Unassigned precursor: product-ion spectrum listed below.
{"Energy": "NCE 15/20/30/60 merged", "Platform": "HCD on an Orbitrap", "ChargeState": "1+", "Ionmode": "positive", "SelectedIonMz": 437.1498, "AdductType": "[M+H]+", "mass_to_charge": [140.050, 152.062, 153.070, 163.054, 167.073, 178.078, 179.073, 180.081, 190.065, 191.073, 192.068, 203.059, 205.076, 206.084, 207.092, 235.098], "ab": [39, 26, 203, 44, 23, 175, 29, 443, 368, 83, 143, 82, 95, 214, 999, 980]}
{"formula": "C22H21ClN6O2", "smiles": "CCCCc1nc(Cl)c(C(=O)O)n1Cc1ccc(-c2ccccc2-c2nn[nH]n2)cc1", "name": "Losartan carboxylic acid"}
